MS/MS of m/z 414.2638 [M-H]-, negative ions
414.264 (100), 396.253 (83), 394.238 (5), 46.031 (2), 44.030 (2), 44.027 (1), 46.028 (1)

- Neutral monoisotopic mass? 415.2723
- Molecular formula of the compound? C25H37NO4
- Determine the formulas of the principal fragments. 396.253 C25H34NO3-
- Which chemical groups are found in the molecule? phenol, alcohol, secondary amine, benzene ring
- Library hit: salmeterol
- Inferred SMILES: c1ccc(CCCCOCCCCCCNCC(O)c2ccc(O)c(CO)c2)cc1
- Instrument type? Orbitrap ID-X
- Energy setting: 20% (normalized)
